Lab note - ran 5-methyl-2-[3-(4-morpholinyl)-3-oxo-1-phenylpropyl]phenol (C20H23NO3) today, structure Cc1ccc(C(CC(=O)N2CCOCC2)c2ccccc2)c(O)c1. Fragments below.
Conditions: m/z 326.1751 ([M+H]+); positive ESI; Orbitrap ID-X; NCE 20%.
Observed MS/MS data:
large [30-100%]	114.055 [C5H8NO2+]
medium [5-30%]	197.096 [C14H13O+] 218.118 [C13H16NO2+] 326.175 [C20H24NO3+]
small [0-5%]	86.060 [C4H8NO+] 88.076 [C4H10NO+]
